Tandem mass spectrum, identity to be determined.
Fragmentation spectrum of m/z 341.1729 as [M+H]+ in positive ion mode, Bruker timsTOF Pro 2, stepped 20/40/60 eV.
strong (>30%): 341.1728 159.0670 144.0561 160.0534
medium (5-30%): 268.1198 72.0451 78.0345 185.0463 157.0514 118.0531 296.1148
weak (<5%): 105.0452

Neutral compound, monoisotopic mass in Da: 340.1648
Parent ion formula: C17H21N6O2+
For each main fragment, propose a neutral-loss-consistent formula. 268.1198 C14H14N5O+; 159.0670 C8H7N4+; 144.0561 C8H6N3+
Which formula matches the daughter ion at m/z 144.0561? C8H6N3+
The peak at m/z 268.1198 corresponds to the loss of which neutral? C3H7NO
Molecular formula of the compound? C17H20N6O2
double_bond_equivalents: 11
Functional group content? urea; pyridine; piperidine; imidazole
Which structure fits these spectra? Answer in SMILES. CN(C)C(=O)N1CCC(c2nc(-c3cnc4ccccn34)no2)CC1
